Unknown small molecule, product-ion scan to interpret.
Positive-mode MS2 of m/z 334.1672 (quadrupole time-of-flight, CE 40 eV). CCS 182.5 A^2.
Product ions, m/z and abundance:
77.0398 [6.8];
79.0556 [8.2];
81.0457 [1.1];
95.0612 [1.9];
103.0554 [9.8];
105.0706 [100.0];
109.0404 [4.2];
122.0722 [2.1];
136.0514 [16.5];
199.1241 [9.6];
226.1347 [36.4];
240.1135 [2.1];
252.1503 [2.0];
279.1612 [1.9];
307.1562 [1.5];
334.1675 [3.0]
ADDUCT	[M+H]+
NEUTRAL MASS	333.1590
FORMULA	C19H19N5O
RDBE	13
GROUPS	amide, benzene ring, imidazole
SMILES	O=C(c1ccnnc1)N1CCc2c(ncn2CCc2ccccc2)C1
